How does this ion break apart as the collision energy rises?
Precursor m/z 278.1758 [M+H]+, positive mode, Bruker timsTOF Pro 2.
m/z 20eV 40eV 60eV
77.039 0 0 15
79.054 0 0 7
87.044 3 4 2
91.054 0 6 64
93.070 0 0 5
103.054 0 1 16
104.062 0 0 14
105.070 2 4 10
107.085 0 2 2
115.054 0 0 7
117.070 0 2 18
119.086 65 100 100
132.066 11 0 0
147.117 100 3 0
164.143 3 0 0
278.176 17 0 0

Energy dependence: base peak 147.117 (C11H15+) at low CE -> 119.086 (C9H11+) at high CE.
Question: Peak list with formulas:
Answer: 147.117 C11H15+, 132.066 C5H10NO3+, 119.086 C9H11+, 117.070 C9H9+, 104.062 C8H8+, 103.054 C8H7+, 91.054 C7H7+, 77.039 C6H5+
Question: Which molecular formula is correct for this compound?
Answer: C16H23NO3
Question: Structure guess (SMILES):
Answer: Cc1cc(C)cc(CC(C)NC(=O)C2COCCO2)c1
